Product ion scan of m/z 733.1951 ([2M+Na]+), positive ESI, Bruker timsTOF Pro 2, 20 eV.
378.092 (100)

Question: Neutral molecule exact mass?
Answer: 355.1024
Question: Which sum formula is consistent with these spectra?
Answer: C15H21N3O3S2
